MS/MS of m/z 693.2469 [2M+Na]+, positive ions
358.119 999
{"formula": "C16H18FN3O4", "instrument": "Bruker timsTOF Pro 2", "collision_energy": "20/40/60 eV combined", "ccs": "259.4"}
